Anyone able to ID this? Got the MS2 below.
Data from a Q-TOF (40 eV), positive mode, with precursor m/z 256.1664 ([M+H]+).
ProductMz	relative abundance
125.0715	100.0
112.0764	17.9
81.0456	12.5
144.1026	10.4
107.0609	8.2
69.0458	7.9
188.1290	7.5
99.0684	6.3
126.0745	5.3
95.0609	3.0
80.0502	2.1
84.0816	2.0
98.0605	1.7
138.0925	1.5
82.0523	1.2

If [M+H]+ is correct, the neutral compound is 256.1664 - 1.0073 = 255.1591 Da.
With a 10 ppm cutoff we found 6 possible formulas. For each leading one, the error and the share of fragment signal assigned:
C9H22FN3O4 -1.2 ppm, 0%
C12H21N3O3 +3.3 ppm, 85%
C10H18FN7 -6.5 ppm, 7%
C12H21F4N -7.4 ppm, 0%
Assigning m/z 112.0764 as C6H10NO+ works for C12H21N3O3; the same peak has no subformula in C10H18FN7.
Fragment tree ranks C12H21N3O3 first (+3.3 ppm, RDBE 4).
Formulas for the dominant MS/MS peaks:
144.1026 C7H14NO2+, loss of C5H8N2O
125.0715 C6H9N2O+, loss of C6H13NO2
112.0764 C6H10NO+, loss of C6H12N2O2
107.0609 C6H7N2+, loss of C6H15NO3
81.0456 C4H5N2+, loss of C8H17NO3
Fragment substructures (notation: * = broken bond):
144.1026 *CN1CCOC(COC)C1
125.0715 *CC(O)Cn1cccn1
112.0764 *CC1CN(C*)CCO1
107.0609 *CC(*)Cn1cccn1
Structure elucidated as COCC1CN(CC(O)Cn2cccn2)CCO1; its formula is C12H21N3O3.
